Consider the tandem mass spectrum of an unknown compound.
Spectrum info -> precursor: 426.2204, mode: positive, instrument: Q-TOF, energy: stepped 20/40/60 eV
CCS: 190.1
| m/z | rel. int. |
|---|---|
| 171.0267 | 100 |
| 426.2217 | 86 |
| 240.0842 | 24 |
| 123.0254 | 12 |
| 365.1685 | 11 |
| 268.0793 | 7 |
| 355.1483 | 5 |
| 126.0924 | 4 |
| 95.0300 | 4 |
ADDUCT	[M+H]+
FORMULA	C21H29F2N3O4
SMILES	CC1(C)CN(C(=O)C2CCCN2C(=O)c2ccccc2OC(F)F)CCN1CCO
